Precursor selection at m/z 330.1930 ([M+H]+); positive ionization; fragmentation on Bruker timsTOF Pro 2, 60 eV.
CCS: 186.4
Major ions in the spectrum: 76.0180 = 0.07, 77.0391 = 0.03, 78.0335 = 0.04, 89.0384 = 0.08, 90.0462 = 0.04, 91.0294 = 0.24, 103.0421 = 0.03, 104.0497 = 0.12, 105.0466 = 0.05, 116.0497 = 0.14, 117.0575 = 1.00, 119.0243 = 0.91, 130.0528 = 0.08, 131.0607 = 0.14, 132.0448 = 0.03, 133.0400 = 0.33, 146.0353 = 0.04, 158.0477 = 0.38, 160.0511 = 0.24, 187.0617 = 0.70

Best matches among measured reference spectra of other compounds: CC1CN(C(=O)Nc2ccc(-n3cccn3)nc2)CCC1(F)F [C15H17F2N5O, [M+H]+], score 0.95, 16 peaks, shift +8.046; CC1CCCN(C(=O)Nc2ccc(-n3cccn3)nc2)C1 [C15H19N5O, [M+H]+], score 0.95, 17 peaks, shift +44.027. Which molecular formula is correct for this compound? C17H23N5O2. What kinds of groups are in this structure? urea, pyridine, morpholine, pyrazole. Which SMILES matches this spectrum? CC1(C)CN(C(=O)Nc2ccc(-n3cccn3)nc2)CC(C)(C)O1.
